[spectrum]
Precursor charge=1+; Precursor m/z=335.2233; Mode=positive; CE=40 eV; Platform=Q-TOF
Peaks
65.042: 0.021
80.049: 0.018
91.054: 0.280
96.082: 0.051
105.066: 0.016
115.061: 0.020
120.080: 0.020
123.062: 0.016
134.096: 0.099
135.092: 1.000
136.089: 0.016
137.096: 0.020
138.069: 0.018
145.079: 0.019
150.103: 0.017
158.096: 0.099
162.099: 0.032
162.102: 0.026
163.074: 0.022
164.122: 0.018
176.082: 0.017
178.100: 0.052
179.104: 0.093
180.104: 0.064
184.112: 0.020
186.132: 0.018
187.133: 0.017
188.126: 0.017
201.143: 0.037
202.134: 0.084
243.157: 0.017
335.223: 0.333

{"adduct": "[M+H]+", "formula": "C21H26N4", "rdbe": "11", "smiles": "c1ccc(CN2CC3CN(c4ncnc5c4CCCC5)CC3C2)cc1"}
